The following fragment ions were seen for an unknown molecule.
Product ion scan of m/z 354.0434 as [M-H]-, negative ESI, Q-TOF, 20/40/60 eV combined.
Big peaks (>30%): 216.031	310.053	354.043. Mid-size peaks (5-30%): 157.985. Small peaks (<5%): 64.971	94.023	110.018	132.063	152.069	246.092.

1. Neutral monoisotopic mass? 355.0501
2. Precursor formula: C13H12F4NO4S-
3. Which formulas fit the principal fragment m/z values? 310.053 C12H12F4NO2S-; 216.031 C6H9F3NO2S-; 157.985 C6H3FO2S-; 110.018 C6H3FO-
4. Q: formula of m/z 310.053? C12H12F4NO2S-
5. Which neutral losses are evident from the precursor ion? CO2 (carbon dioxide) to 310.053
6. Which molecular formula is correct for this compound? C13H13F4NO4S
7. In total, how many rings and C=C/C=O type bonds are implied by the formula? 6
8. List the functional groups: carboxylic acid, sulfonamide, benzene ring, piperidine, trifluoromethyl, aryl fluoride
9. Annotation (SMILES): O=C(O)c1ccc(F)c(S(=O)(=O)N2CCCC(C(F)(F)F)C2)c1
